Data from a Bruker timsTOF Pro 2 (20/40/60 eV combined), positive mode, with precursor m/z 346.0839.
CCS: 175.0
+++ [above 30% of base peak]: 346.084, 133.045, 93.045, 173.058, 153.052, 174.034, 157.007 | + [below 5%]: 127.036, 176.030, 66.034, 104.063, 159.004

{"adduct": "[M+H]+", "precursor_ion": "C14H15F3N3O2S+", "formula": "C14H14F3N3O2S", "rdbe": "8", "smiles": "N(c1ncccc1S(N)(=O)=O)C(C)c1ccc(C(F)(F)F)cc1"}
